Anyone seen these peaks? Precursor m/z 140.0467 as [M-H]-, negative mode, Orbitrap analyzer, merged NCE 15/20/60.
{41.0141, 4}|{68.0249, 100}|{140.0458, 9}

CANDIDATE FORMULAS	C5H7N3O2 (+1.1 ppm)
FORMULA	C5H7N3O2
PRECURSOR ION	C5H6N3O2-
GROUPS	carboxylic acid
SMILES	c1ncn(CCC(=O)O)n1
